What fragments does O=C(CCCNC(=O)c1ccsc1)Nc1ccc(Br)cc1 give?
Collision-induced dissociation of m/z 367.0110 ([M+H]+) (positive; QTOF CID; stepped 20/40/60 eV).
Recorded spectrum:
82.995 5 C4H3S+
110.990 100 C5H3OS+
196.043 7 C9H10NO2S+
241.016 2
